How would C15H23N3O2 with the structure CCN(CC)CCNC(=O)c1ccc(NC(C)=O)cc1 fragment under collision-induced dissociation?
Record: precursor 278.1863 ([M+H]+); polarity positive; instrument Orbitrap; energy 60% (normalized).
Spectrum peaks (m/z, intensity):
strong (>30%): 120.044 [C7H6NO+]
medium (5-30%): 92.049 [C6H6N+] 121.028 162.055 [C9H8NO2+] 163.086 [C9H11N2O+] 164.071 [C9H10NO2+] 205.097 [C11H13N2O2+]
